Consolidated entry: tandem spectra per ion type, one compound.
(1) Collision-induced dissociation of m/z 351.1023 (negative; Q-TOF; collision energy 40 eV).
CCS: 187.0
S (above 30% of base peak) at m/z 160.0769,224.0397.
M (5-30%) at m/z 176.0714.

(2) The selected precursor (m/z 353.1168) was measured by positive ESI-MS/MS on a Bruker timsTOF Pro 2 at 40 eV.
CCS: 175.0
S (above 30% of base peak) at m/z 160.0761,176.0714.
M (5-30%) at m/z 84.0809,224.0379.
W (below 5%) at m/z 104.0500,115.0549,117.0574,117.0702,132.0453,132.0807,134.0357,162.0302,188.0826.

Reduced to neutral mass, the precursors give 352.1096 from 351.1023 as [M-H]-, 352.1095 from 353.1168 as [M+H]+.
Q: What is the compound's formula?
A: C16H20N2O5S
Q: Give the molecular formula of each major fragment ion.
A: from the [M+H]+ precursor, 224.0379 C10H10NO3S+, 160.0761 C10H10NO+, 132.0807 C9H10N+, 132.0453 C8H6NO+, 84.0809 C5H10N+
Q: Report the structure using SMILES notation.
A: CC1CCC(C(=O)O)N1S(=O)(=O)c1ccc(N2CCCC2=O)cc1
